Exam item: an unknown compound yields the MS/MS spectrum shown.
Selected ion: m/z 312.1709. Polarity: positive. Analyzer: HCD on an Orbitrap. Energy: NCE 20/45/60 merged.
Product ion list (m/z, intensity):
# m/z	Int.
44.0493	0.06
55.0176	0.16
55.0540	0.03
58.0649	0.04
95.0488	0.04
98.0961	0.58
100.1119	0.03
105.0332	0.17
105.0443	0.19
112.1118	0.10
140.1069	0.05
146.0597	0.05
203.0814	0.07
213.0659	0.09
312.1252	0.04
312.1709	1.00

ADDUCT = [M+H]+
PRECURSOR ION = C18H22N3O2+
FRAGMENTS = 213.0659 C12H9N2O2+; 203.0814 C11H11N2O2+; 112.1118 C7H14N+; 98.0961 C6H12N+; 55.0176 C3H3O+
FORMULA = C18H21N3O2
SMILES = O=C(Cn1cnc(-c2ccccc2)cc1=O)N1CCCCCC1
